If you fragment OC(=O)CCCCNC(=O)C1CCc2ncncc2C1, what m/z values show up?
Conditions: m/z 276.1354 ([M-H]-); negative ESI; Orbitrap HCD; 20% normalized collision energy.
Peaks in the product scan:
# high (above 30% of base peak)
276.135
# mid (5-30%)
116.071,232.146
# low (below 5%)
176.083
